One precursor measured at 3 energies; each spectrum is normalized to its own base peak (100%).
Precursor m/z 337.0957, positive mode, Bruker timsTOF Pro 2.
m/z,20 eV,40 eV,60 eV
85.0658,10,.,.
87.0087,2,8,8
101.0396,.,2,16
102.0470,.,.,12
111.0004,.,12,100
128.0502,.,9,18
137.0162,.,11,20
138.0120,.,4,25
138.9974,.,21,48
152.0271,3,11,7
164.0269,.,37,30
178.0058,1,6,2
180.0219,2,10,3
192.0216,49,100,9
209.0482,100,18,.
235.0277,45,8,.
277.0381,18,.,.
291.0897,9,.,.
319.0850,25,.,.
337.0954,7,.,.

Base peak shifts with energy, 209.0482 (C10H10ClN2O+) first, then 111.0004 (C6H4Cl+) at the top of the ramp.
Precursor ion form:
[M+H]+
Proposed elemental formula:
C16H17ClN2O4
Candidate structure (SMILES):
CC(C)C(C(=O)O)C(=O)NCc1cc(-c2ccc(Cl)cc2)no1
